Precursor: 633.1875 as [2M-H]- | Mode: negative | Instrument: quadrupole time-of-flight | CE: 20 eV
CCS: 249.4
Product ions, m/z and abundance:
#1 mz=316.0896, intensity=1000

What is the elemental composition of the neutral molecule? C16H13F2N3O2
What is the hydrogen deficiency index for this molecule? 11
